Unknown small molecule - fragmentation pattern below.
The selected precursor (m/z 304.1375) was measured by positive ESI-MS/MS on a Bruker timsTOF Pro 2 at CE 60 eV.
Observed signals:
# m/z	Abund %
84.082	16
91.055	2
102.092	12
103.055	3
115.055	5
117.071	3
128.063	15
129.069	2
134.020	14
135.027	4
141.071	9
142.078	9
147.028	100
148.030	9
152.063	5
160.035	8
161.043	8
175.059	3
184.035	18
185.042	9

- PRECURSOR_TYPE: [M+H]+
- Neutral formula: C17H21NO2S
- Present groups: amide; alcohol; benzene ring; pyrrolidine; thiophene
- Compound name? 4-(1-benzothiophen-3-yl)-1-[(2R)-2-(hydroxymethyl)pyrrolidin-1-yl]butan-1-one
- Elucidated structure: O=C(CCCc1csc2ccccc12)N1CCCC1CO
